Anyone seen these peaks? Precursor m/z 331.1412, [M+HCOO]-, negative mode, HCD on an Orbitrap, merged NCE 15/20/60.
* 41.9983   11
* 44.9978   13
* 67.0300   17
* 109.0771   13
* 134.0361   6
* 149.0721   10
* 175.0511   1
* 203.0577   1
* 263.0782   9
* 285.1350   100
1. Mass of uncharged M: 286.1430
2. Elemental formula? C15H18N4O2
3. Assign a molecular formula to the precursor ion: C16H19N4O4-
4. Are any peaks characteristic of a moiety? 41.9983 = cyanate
5. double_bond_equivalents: 9
6. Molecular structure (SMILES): Cc1ccc(C(N)=O)cc1NC(=O)c1cnn(C(C)C)c1
